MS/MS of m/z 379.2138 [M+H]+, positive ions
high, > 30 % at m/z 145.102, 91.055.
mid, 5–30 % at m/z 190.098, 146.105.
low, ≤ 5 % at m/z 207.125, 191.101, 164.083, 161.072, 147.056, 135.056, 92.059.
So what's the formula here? C22H26N4O2. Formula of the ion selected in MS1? C22H27N4O2+. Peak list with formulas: 190.098 C10H12N3O+, 145.102 C11H13+, 135.056 C7H7N2O+, 91.055 C7H7+. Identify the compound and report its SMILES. NC(=O)c1cccnc1N1CCN(C(=O)C2(c3ccccc3)CCCC2)CC1. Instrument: Bruker timsTOF Pro 2. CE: 40 eV. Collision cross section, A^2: 191.6.
